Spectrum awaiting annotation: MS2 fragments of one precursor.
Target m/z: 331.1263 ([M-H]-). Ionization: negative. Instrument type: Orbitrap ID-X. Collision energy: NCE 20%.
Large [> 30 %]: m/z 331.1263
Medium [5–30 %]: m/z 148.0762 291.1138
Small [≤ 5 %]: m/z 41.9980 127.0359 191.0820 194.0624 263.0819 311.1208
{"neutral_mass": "332.1336", "precursor_ion": "C18H17F2N2O2-", "fragments": "311.1208 C18H16FN2O2-, 291.1138 C18H15N2O2-, 148.0762 C9H10NO-", "neutral_losses": "FH (hydrogen fluoride) to 311.1208", "formula": "C18H18F2N2O2", "rdbe": "10", "groups": "amide, benzene ring, pyridine, aryl fluoride", "smiles": "O=C(NCCc1cccc(F)c1F)c1cc(=O)[nH]c2c1CCCC2"}
